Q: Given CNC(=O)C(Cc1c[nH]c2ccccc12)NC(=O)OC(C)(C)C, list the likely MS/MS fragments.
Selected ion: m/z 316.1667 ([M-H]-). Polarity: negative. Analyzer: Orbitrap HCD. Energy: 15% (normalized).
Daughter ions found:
41.998 (0.081) / 44.014 (0.071) /
113.035 (1.000) / 242.092 (0.882) /
316.165 (0.142)
